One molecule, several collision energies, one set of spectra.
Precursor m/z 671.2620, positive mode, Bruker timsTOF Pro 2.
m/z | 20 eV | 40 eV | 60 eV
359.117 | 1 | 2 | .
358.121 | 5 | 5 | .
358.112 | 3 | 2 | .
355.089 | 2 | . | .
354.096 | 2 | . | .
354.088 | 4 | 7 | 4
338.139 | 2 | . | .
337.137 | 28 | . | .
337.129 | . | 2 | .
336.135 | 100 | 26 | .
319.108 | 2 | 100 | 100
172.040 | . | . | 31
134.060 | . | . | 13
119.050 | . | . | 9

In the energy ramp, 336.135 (C19H18N3O3+) starts as the base peak and 319.108 (C19H15N2O3+) ends as it.
1. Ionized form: [2M+H]+
2. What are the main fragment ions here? 336.135 C19H18N3O3+; 319.108 C19H15N2O3+; 172.040 C10H6NO2+; 134.060 C8H8NO+
3. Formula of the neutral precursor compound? C19H17N3O3
4. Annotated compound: N-[(3-carbamoylphenyl)methyl]-N-methyl-4-(1,3-oxazol-5-yl)benzamide
5. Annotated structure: CN(Cc1cccc(C(N)=O)c1)C(=O)c1ccc(-c2cnco2)cc1
